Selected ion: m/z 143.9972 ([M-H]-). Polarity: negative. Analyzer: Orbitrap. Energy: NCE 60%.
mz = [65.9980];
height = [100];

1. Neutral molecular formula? C4H4ClN3O
2. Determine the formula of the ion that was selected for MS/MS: C4H3ClN3O-
3. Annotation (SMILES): Nc1n[nH]c(Cl)cc1=O
4. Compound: 3-Amino-6-chloropyridazin-4-ol
